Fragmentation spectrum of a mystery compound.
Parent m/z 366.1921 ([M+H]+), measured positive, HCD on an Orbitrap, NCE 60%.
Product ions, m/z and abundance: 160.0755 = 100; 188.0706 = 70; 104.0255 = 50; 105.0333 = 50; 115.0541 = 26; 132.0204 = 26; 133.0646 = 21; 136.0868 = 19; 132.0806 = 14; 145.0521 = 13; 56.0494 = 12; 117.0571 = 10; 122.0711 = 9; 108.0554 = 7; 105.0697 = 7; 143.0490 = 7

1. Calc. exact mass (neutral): 365.1852
2. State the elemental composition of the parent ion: C20H24N5O2+
3. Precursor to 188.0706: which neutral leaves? C9H14N4
4. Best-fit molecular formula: C20H23N5O2
5. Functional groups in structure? amide, aniline nitrogen, benzene ring
6. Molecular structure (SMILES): O=C(NC1CC1)c1ccc(C(=O)N2CCCN(c3cccnn3)CC2)cc1
